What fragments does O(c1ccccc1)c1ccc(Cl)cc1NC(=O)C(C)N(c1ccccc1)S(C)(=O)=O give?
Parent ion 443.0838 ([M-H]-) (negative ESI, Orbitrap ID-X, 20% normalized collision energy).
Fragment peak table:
443.087 0.076
365.108 0.335 (C21H18ClN2O2-)
349.044 0.136
224.039 1.000 (C10H10NO3S-)
218.038 0.364 (C12H9ClNO-)
160.077 0.064
93.001 0.091
78.985 0.427 (CH3O2S-)
